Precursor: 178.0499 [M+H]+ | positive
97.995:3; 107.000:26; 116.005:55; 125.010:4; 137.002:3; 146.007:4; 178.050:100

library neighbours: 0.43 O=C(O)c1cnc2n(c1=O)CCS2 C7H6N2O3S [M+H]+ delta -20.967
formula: C9H7NO3
groups: carboxylic acid; benzene ring
smiles: c1cc2oc(C)nc2cc1C(=O)O
instrument: Orbitrap ID-X
collision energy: 20% (normalized)
